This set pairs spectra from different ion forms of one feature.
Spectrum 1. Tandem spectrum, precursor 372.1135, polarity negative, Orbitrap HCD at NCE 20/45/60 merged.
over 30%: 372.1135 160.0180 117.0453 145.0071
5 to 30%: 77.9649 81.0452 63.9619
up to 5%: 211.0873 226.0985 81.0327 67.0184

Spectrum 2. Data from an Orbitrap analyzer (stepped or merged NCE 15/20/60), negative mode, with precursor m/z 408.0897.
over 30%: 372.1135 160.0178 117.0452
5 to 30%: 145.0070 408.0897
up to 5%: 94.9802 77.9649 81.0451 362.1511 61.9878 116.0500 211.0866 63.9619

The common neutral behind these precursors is 373.1208 from 372.1135 as [M-H]-, 373.1203 from 408.0897 as [M+Cl]-.
- Best-fit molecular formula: C17H19N5O3S
- What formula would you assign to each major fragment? from the [M+Cl]- precursor, 372.1135 C17H18N5O3S-; 145.0070 C4H5N2O2S-; 117.0452 C7H5N2-; 77.9649 NO2S-
- Proposed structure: Cn1cnc(S(=O)(=O)N2CCC(C(=O)Nc3cccc(C#N)c3)CC2)c1
